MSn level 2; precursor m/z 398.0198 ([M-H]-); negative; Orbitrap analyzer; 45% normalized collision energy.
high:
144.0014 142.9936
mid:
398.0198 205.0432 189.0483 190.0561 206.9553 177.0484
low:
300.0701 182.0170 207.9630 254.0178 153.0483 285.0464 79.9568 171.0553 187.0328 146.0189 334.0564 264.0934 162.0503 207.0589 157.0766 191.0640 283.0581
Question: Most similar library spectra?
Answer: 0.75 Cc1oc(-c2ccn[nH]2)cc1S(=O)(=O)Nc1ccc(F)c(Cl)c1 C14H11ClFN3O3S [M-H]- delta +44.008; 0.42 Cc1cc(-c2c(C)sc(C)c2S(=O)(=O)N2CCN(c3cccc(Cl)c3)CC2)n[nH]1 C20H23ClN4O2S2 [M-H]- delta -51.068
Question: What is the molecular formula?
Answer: C16H15ClFN3O2S2
Question: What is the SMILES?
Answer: c1c(NS(=O)(=O)c2c(C)sc(C)c2-c2cc(C)[nH]n2)ccc(F)c1Cl
